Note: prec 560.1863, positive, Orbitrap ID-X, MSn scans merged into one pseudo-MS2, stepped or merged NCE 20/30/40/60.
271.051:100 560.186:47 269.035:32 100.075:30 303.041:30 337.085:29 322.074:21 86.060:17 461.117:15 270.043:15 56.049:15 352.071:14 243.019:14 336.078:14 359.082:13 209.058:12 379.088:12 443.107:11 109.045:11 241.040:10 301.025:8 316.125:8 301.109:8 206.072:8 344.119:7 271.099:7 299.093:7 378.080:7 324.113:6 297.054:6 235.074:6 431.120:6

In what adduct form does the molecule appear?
[M+H]+
How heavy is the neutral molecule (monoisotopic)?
559.1786
Formula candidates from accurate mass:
C30H27ClFN5O3 (+0.7 ppm), C22H40Cl2N3O5PS (-2.3 ppm), C25H27ClF5N5O2 (+3.0 ppm), C20H38F4NO6PS2 (-4.3 ppm); 270 CHNOPSFCl formulas within 5 ppm
Formula:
C30H27ClFN5O3
Determine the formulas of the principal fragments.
461.117 C25H19ClFN4O2+; 443.107 C25H17ClFN4O+; 337.085 C18H14ClN4O+; 270.043 C14H9ClN3O+; 109.045 C7H6F+; 100.075 C5H10NO+; 86.060 C4H8NO+; 56.049 C3H6N+
Telltale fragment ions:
109.045 = fluorobenzyl
2D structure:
CC#CC(=NOCC1COCCN1)c1ccc2ncnc(Nc3ccc(OCc4cccc(F)c4)c(Cl)c3)c2c1
What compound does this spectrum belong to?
Epertinib
